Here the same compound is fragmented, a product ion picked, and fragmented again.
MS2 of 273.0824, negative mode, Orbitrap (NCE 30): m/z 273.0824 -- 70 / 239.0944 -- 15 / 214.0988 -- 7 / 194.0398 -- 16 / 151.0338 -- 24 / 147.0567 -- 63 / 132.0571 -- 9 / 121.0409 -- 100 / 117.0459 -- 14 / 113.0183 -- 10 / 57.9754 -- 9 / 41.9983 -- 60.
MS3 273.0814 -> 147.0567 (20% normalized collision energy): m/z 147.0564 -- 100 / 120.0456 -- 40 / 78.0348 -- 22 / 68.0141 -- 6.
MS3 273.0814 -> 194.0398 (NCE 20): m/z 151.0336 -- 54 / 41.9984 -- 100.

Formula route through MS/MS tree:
C13H13N4OS- -(C5H6N2S)-> C8H7N2O-
C13H13N4OS- -(C5H5N)-> C8H8N3OS-
{"adduct": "[M-H]-", "formula": "C13H14N4OS", "smiles": "Nc1nc2c(s1)CC(NC(=O)c1ccncc1)CC2"}
